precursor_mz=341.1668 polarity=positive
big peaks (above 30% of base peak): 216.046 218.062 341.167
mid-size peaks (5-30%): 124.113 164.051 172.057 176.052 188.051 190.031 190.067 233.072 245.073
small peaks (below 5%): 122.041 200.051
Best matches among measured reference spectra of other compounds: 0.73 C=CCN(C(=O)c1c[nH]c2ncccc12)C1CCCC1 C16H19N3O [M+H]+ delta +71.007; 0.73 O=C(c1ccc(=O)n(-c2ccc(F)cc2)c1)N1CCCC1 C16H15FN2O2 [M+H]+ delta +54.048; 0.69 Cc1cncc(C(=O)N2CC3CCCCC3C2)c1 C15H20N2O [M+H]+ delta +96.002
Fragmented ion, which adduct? [M+H]+
Which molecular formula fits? C20H21FN2O2
Main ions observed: 218.062 C12H9FNO2+, 216.046 C12H7FNO2+, 190.067 C11H9FNO+, 188.051 C11H7FNO+, 124.113 C8H14N+
Propose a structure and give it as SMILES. O=C(c1ccc(=O)n(-c2ccc(F)cc2)c1)N1CCC2CCCCC21
Instrument: Bruker timsTOF Pro 2
Which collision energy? 40 eV
CCS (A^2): 186.6
